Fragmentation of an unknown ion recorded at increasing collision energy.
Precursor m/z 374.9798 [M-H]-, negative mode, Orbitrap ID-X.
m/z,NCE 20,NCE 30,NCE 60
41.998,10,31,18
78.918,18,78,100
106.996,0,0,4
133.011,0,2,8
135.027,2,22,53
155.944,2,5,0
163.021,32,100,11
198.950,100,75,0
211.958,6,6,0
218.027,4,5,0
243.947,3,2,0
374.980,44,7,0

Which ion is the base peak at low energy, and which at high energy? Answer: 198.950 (C6H4BrN2O-) and 78.918 (Br-), respectively.
{"fragments": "198.950 C6H4BrN2O-, 163.021 C9H7OS-, 135.027 C8H7S-, 78.918 Br-, 41.998 CNO-", "formula": "C16H13BrN2O2S", "smiles": "s1ccc(C(CNC(=O)c2cncc(Br)c2)c2ccco2)c1"}
